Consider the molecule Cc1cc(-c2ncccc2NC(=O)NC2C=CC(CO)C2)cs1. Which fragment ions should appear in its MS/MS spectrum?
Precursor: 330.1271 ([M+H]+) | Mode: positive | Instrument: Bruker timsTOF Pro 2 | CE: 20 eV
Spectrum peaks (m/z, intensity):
217.0436: 1.000 C11H9N2OS+; 330.1280: 0.300 C17H20N3O2S+; 234.0700: 0.247 C11H12N3OS+; 191.0642: 0.133 C10H11N2S+; 114.0915: 0.113 C6H12NO+; 219.0394: 0.056
Ion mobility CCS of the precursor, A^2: 181.4
